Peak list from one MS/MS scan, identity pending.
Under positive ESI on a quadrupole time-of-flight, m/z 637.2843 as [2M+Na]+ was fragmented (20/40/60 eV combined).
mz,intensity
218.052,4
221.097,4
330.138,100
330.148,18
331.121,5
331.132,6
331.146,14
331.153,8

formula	C14H21N5OS
smiles	Cc1nn(C)c(C)c1CCC(=O)Nc1nnc(C(C)C)s1
